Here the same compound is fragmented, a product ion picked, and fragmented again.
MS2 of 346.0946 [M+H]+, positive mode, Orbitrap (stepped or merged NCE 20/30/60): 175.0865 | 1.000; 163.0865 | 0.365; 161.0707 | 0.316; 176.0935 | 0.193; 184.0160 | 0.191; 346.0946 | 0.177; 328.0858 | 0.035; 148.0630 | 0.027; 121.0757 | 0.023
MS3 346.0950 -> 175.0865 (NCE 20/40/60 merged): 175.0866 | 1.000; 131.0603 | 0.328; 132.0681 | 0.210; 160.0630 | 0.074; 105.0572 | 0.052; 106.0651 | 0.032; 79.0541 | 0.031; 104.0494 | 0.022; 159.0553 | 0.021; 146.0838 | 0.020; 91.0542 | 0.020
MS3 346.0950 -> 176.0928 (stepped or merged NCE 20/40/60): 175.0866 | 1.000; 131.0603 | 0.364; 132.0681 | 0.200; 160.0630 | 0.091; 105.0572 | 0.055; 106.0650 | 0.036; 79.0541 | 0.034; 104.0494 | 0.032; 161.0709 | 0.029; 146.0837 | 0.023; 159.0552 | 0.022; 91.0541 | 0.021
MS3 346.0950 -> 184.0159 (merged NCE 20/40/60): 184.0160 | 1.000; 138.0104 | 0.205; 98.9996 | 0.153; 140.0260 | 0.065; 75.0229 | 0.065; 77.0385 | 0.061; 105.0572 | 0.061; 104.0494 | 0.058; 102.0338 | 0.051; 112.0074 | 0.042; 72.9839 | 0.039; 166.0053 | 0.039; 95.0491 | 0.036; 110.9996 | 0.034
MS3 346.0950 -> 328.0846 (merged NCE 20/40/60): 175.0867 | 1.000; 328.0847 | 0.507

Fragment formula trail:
C17H17ClN3O3+ -(C7H6ClNO2)-> C10H11N2O+
C17H17ClN3O3+ -(C9H10N2O)-> C8H7ClNO2+
C17H17ClN3O3+ -(H2O)-> C17H15ClN3O2+
Elemental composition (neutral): C17H16ClN3O3. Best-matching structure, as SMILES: C(=O)(O)c1cc(NCc2ccc3c(c2)n(C)c(=O)n3C)ccc1Cl.
